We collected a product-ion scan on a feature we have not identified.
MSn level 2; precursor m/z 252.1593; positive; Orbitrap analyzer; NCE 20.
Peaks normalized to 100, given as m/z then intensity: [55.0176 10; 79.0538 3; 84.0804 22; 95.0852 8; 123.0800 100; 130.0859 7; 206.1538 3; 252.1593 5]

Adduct [M+H]+ -> M = 252.1593 - 1.0073 = 251.1520 Da
There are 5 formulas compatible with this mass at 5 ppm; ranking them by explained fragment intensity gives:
C14H21NO3 -0.5 ppm, 100%
C8H22N5O2P +3.6 ppm, 31%
C7H21N7OS -3.2 ppm, 26%
C12H23F2NS +0.4 ppm, 20%
C9H22ClN5O +2.9 ppm, 14%
C14H21NO3 explains the most fragment signal, so it is taken as the formula (-0.5 ppm, 5 rings plus double bonds).
Assigned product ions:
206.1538 C13H20NO+, loss of formic acid (or H2O + CO) (CH2O2)
130.0859 C6H12NO2+, loss of C8H10O
123.0800 C8H11O+, loss of C6H11NO2
95.0852 C7H11+, loss of C7H11NO3
84.0804 C5H10N+, loss of C9H12O3
79.0538 C6H7+, loss of C8H15NO3
55.0176 C3H3O+, loss of C11H19NO2
Formula C14H21NO3 - structure O=C(NC1(C(=O)O)CCCC1)C1CC12CCCC2.
Can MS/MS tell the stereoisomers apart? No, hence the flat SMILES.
